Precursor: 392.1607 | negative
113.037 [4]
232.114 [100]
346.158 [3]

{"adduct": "[M+HCOO]-", "formula": "C21H21N3O2", "precursor_ion": "C22H22N3O4-", "groups": "amide, benzene ring, pyridine", "smiles": "Cc1c(CC(=O)N(C)CC(N)=O)c(-c2ccccc2)nc2ccccc12", "name": "2-[N-methyl-2-(4-methyl-2-phenylquinolin-3-yl)acetamido]acetamide", "instrument": "Bruker timsTOF Pro 2", "collision_energy": "20 eV", "ccs": "198.3"}
